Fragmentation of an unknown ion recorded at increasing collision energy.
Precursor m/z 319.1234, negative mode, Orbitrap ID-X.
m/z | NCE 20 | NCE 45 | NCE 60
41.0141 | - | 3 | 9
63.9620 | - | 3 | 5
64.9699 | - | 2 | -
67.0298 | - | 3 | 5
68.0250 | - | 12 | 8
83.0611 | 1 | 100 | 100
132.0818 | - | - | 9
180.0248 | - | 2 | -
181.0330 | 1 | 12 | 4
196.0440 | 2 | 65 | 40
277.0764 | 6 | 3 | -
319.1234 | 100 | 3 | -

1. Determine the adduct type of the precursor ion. [M-H]-
2. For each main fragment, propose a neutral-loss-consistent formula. 196.0440 C9H10NO2S-, 181.0330 C9H9O2S-, 68.0250 C2H2N3-
3. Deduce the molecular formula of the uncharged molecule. C15H20N4O2S
4. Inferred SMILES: CC(C)n1ncnc1CNS(=O)(=O)c1ccc2c(c1)CCC2
